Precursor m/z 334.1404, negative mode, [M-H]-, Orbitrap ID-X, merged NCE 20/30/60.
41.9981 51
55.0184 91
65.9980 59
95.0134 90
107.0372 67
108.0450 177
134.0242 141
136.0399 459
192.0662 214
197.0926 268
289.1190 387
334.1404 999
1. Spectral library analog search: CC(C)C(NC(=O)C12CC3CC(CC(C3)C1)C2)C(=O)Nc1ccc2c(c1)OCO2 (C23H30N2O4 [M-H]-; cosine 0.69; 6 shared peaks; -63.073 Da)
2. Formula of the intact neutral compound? C16H21N3O5
3. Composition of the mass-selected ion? C16H20N3O5-
4. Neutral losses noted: CH3NO (formamide (or NH3 + CO)) to 289.1190
5. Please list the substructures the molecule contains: amide; alcohol; tertiary amine; benzene ring; piperidine
6. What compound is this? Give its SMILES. CC(C(=O)Nc1ccc2c(c1)OCO2)N1CCCC(O)(C(N)=O)C1
